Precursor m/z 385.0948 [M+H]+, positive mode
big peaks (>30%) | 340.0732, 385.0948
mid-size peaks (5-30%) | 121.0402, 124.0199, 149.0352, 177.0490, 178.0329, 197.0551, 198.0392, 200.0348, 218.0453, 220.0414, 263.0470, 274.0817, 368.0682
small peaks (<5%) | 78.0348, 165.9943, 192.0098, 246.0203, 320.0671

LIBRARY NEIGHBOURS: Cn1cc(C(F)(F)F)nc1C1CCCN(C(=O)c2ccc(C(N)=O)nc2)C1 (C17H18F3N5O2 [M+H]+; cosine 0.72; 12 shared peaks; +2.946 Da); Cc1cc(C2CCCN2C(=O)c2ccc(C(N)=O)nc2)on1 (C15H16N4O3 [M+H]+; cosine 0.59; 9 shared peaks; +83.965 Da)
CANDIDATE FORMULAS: C12H19Cl2FN6O3 (-1.2 ppm), C16H15F3N4O2S (+1.9 ppm), C22H13FN4S (+7.9 ppm); 182 CHNOPSFCl formulas within 10 ppm
FORMULA: C16H15F3N4O2S
PRECURSOR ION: C16H16F3N4O2S+
SMILES: NC(=O)c1ccc(C(=O)N2CCCC(c3nc(C(F)(F)F)cs3)C2)cn1
INSTRUMENT: Bruker timsTOF Pro 2
COLLISION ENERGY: 20/40/60 eV combined
CCS: 180.2
